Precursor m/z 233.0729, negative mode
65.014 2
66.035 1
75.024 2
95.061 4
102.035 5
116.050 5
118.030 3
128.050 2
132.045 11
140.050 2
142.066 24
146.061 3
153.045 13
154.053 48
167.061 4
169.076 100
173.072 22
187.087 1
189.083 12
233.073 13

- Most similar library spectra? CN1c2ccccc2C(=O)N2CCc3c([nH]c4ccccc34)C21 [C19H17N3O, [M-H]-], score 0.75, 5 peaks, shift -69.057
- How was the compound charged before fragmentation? [M-H]-
- Top-ranked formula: C12H11FN2O2
- Interpreted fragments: 173.072 C10H9N2O-; 169.076 C11H9N2-; 154.053 C10H6N2-
- Rings/DBs: 8
- SMILES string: Cc1cc(C)n(-c2ccc(C(=O)O)cc2F)n1
- What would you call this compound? 4-(3,5-dimethyl-1H-pyrazol-1-yl)-3-fluorobenzoic acid
- Which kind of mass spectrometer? Orbitrap ID-X, MSn scans merged into one pseudo-MS2
- CE: stepped or merged NCE 20/30/40/60
